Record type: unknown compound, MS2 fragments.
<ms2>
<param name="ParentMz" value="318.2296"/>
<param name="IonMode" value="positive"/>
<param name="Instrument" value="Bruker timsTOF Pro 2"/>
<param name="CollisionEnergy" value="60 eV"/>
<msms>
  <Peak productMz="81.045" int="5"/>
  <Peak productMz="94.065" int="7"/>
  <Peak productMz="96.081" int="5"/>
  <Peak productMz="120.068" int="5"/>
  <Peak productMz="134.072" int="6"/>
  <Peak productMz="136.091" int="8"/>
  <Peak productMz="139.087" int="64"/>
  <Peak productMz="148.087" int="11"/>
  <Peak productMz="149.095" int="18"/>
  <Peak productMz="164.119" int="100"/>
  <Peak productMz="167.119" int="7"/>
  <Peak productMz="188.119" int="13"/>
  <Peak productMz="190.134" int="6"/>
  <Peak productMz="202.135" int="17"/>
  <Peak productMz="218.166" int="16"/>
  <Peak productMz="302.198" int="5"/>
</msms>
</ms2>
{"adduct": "[M+H]+", "neutral_mass": "317.2216", "precursor_ion": "C17H28N5O+", "fragments": "218.166 C13H20N3+, 202.135 C12H16N3+, 188.119 C11H14N3+, 164.119 C9H14N3+, 139.087 C7H11N2O+", "formula": "C17H27N5O", "rdbe": "7", "groups": "aniline nitrogen; urea; piperidine; pyrimidine", "smiles": "CC(C)(C)c1nccc(N2CCC(N3CCCNC3=O)CC2)n1"}
